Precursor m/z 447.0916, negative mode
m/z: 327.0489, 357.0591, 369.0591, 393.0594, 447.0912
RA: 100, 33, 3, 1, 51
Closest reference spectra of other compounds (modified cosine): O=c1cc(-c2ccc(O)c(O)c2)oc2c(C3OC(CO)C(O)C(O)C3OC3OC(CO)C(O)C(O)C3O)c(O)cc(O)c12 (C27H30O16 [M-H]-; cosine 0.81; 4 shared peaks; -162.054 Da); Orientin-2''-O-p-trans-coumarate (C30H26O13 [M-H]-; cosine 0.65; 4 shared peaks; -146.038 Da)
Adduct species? [M-H]-
Molecular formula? C21H20O11
Q: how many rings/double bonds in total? 12
Origin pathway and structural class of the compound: Shikimates and Phenylpropanoids; Flavonoids; Flavones
Groups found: phenol; alcohol; benzene ring
Identify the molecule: Orientin
Report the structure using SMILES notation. O1C(CO)C(O)C(O)C(O)C1c1c(O)cc(O)c2c(=O)cc(-c3ccc(O)c(O)c3)oc12
Natural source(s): Passiflora incarnata, Vitex polygama and others
Which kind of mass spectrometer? Orbitrap ID-X
Collision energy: NCE 20
